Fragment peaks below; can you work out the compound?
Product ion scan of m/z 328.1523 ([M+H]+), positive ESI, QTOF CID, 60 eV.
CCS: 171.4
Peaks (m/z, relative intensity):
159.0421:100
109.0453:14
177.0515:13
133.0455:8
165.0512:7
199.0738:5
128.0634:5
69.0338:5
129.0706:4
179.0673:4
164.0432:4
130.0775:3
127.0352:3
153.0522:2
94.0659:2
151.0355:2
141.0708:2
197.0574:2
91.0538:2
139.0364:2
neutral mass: 327.1446
precursor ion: C17H21F3NO2+
fragments: 177.0515 C11H7F2+, 159.0421 C8H6F3+, 109.0453 C7H6F+
formula: C17H20F3NO2
rdbe: 7
groups: amide; benzene ring; trifluoromethyl
name: N-({4-[3-(trifluoromethyl)phenyl]oxan-4-yl}methyl)cyclopropanecarboxamide
smiles: O=C(NCC1(c2cccc(C(F)(F)F)c2)CCOCC1)C1CC1
